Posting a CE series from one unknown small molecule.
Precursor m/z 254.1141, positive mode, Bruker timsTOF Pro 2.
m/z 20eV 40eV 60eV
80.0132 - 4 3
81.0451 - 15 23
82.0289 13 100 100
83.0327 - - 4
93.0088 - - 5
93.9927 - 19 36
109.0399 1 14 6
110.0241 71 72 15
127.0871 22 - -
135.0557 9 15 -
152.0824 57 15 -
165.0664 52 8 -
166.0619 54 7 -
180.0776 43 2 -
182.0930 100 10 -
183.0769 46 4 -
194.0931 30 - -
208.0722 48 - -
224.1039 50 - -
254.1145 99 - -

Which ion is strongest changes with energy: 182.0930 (C8H12N3O2+) at the low end, 82.0289 (C4H4NO+) at the high end.
Ion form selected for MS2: [M+H]+. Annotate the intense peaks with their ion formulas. 224.1039 C10H14N3O3+; 208.0722 C9H10N3O3+; 194.0931 C9H12N3O2+; 183.0769 C8H11N2O3+; 182.0930 C8H12N3O2+; 180.0776 C8H10N3O2+; 166.0619 C7H8N3O2+; 165.0664 C8H9N2O2+. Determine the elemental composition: C11H15N3O4. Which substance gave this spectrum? N-(1-acetylazetidin-3-yl)-3-(methoxymethyl)-1,2-oxazole-4-carboxamide. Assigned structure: N(C(=O)c1conc1COC)C1CN(C(C)=O)C1.
